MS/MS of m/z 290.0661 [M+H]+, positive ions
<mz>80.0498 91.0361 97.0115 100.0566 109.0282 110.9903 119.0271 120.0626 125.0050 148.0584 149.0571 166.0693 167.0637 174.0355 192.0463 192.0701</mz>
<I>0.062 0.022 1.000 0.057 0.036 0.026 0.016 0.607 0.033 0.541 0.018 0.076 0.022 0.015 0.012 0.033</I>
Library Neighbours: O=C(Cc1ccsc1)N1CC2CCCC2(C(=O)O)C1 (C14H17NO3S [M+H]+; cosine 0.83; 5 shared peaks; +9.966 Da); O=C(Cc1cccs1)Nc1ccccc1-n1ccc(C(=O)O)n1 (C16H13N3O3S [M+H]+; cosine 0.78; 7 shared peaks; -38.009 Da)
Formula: C12H13F2NO3S
Fragments: 125.0050 C6H5OS+; 120.0626 C5H8F2N+; 109.0282 C6H5O2+; 100.0566 C5H7FN+
Rdbe: 6
Smiles: O=C(O)C1CN(C(=O)Cc2cccs2)CC1C(F)F
Instrument: Bruker timsTOF Pro 2
Collision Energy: 40 eV
Ccs: 159.1
